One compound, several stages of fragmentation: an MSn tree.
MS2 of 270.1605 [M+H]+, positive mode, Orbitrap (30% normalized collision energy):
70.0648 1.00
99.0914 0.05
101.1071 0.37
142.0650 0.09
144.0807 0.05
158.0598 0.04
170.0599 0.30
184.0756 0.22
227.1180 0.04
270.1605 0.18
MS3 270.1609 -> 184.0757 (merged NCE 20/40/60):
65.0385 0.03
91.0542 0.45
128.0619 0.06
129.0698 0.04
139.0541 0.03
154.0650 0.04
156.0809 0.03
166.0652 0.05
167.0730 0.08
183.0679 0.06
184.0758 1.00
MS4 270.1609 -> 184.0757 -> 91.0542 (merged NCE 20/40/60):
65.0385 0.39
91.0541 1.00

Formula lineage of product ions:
C16H20N3O+ -(C4H10N2)-> C12H10NO+ -(C5H3NO)-> C7H7+
Formula	C16H19N3O
Smiles	c1ccc2c(c1)CCC2Cc1nc(C2CCCN2)no1
